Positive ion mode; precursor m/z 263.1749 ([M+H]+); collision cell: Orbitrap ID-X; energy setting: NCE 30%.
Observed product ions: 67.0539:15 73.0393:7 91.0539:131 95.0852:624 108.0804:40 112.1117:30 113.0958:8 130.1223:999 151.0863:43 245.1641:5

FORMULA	C15H22N2O2
GROUPS	alcohol, urea, benzene ring
SMILES	O=C(NCc1ccccc1)NC1CCCCC1CO
